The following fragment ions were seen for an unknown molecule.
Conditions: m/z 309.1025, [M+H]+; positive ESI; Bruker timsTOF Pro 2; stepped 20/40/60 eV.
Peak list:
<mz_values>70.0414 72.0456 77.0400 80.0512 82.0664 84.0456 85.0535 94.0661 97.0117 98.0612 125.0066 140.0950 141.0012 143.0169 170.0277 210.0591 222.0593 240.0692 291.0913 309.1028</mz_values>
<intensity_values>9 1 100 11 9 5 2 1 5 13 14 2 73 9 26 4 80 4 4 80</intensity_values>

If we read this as [M+H]+, the neutral should be 309.1025 - 1.0073 = 308.0952 Da.
Taking C13H16N4O3S from the 55 candidates at 10 ppm (+3.0 ppm error, RDBE 8).
Which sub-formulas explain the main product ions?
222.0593 C11H12NO2S+, loss of C2H5N3O
170.0277 C7H8NO2S+, loss of C6H9N3O
143.0169 C6H7O2S+, loss of C7H10N4O
141.0012 C6H5O2S+, loss of C7H12N4O
125.0066 C6H5OS+, loss of C7H12N4O2
98.0612 C5H8NO+, loss of C8H9N3O2S
82.0664 C5H8N+, loss of C8H9N3O3S
77.0400 C6H5+, loss of C7H12N4O3S; phenyl
70.0414 C2H4N3+, loss of C11H13NO3S
Spectrum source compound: OC1(Cn2ccnn2)CCN(S(=O)(=O)c2ccccc2)C1, C13H16N4O3S.
